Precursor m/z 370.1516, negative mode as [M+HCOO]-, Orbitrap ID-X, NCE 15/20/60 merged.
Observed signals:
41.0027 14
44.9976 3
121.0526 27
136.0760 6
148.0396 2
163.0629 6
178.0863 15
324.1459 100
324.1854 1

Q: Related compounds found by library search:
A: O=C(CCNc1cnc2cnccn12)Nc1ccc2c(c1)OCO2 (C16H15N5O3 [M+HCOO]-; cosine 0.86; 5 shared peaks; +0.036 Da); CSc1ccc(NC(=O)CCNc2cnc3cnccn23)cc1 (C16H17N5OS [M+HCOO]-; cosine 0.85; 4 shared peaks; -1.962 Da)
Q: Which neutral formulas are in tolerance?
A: C9H23N7O4S (+0.5 ppm), C17H19N5O2 (-1.5 ppm), C10H24FN7S2 (+4.7 ppm); 16 CHNOPSFCl formulas within 5 ppm
Q: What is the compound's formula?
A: C17H19N5O2
Q: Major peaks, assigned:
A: 324.1459 C17H18N5O2-; 41.0027 C2HO-
Q: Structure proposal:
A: COc1ccc(NC(=O)CCNc2cnc3cnccn23)c(C)c1
Q: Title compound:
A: 3-({IMIDAZO[1,2-A]PYRAZIN-3-YL}AMINO)-N-(4-METHOXY-2-METHYLPHENYL)PROPANAMIDE
